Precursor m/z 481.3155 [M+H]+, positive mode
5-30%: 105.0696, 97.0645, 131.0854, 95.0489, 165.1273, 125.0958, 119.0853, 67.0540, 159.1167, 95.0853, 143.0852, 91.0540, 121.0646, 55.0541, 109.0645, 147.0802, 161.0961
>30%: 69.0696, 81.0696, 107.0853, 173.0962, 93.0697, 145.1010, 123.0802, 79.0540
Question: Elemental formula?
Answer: C27H44O7
Question: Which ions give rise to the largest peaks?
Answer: 173.0962 C12H13O+; 107.0853 C8H11+; 93.0697 C7H9+; 81.0696 C6H9+; 69.0696 C5H9+
Question: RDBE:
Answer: 6
Question: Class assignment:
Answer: Bile acids, alcohols and derivatives
Question: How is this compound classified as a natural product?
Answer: Terpenoids; Steroids
Question: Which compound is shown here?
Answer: 20-HYDROXYECDYSONE
Question: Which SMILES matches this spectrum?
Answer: CC(C)(O)CCC(O)C(C)(O)C1CCC2(O)C3=CC(=O)C4CC(O)C(O)CC4(C)C3CCC12C
Question: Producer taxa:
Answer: Rhaponticum carthamoides, Ajuga reptans, Rhaponticum integrifolium, Spinacia oleracea, among others
Question: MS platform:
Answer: Orbitrap ID-X
Question: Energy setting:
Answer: 60% (normalized)
